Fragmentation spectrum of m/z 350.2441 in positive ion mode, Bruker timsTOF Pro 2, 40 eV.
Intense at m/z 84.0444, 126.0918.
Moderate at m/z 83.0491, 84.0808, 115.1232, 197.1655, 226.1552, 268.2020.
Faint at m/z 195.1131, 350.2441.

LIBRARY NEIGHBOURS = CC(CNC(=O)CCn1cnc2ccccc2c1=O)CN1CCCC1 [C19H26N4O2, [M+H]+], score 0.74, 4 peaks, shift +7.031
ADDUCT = [M+H]+
FORMULA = C19H31N3O3
PRECURSOR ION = C19H32N3O3+
FRAGMENTS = 268.2020 C14H26N3O2+; 126.0918 C7H12NO+; 84.0808 C5H10N+; 84.0444 C4H6NO+; 83.0491 C5H7O+
DIAGNOSTIC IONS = 84.0808 = tetrahydropyridinium (piperidine type)
GROUPS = amide; lactam; piperidine
SMILES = CC1CC1C(=O)N(C)C1CCCN(C(=O)C2CCC(=O)N2C(C)C)C1
